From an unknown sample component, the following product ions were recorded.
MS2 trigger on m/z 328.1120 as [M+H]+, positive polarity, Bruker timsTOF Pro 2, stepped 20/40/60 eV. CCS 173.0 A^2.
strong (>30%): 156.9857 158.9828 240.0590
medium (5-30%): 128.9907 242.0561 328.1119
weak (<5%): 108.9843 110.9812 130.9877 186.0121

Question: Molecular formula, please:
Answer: C16H19ClFNO3
Question: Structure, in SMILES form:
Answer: O=C(c1c(F)cccc1Cl)N1CCC(OC2CCOC2)CC1
